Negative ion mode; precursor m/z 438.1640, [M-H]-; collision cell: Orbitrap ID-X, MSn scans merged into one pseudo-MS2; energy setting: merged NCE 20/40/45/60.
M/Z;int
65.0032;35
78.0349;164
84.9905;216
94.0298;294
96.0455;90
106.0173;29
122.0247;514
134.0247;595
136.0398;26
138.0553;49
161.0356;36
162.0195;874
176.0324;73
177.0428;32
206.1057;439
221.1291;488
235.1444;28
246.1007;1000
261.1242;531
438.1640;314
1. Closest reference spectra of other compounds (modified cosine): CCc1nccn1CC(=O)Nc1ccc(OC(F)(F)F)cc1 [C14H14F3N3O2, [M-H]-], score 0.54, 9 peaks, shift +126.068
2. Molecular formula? C21H24F3N3O4
3. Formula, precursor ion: C21H23F3N3O4-
4. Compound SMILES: COc1cn(CC(=O)Nc2ccc(OC(F)(F)F)cc2)c(CN2CCCCC2)cc1=O
